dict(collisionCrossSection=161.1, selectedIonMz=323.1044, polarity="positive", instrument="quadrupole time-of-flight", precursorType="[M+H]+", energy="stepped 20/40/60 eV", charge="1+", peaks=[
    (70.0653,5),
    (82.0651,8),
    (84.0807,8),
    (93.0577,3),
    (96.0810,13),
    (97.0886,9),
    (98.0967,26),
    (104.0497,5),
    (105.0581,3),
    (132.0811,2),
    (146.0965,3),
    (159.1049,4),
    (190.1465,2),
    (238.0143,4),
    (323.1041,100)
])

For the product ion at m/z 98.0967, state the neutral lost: C7H6F3NO2S. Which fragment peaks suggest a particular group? 70.0653 = pyrrolinium (proline/pyrrolidine immonium). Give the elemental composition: C13H17F3N2O2S. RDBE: 5. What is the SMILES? CN1CCC(CNc2ccccc2S(=O)(=O)C(F)(F)F)C1.
